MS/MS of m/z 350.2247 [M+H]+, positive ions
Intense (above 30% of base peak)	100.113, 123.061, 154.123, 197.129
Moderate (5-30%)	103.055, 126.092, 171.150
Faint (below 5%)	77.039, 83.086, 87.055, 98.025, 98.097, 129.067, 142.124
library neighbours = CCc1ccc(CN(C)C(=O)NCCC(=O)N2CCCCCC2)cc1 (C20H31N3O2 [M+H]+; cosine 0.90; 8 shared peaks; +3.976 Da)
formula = C19H28FN3O2
fragments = 197.129 C10H17N2O2+; 154.123 C9H16NO+; 123.061 C8H8F+
diagnostic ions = 77.039 = phenyl
rdbe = 7
smiles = CC(c1ccccc1F)N(C)C(=O)NCCC(=O)N1CCCCCC1
instrument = Bruker timsTOF Pro 2
collision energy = 40 eV
ccs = 185.9
